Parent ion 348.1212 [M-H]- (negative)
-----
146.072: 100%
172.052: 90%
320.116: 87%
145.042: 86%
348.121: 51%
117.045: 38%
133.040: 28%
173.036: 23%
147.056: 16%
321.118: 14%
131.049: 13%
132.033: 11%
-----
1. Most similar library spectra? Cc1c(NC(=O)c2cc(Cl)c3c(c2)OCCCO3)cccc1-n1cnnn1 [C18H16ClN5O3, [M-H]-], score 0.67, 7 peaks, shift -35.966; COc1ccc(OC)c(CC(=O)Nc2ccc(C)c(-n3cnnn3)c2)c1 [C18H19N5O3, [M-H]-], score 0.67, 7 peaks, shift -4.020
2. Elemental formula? C17H15N7O2
3. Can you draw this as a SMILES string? Cc1ccc(NC(=O)Cn2c(=O)[nH]c3ccccc32)cc1-n1cnnn1
4. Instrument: Bruker timsTOF Pro 2
5. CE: stepped 20/40/60 eV
6. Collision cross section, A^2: 186.5
